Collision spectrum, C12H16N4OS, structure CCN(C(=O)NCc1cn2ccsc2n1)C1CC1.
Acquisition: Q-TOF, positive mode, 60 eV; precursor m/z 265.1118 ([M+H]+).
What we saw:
Strong (above 30% of base peak) | 137.0175 [C6H5N2S+], 111.0016
Medium (5-30%) | 110.0065
CCS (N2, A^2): 159.5
